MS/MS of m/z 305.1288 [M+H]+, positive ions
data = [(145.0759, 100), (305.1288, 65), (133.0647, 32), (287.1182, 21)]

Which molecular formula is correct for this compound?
C19H16N2O2
Key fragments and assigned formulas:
287.1182 C19H15N2O+; 145.0759 C9H9N2+; 133.0647 C9H9O+
Which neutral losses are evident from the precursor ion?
H2O (water) to 287.1182
RDBE:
13
Can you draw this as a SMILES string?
c1cc(NC(=O)Cc2ccc3c(c2)CCO3)c2ncccc2c1
MS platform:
Orbitrap ID-X
Which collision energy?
NCE 20%
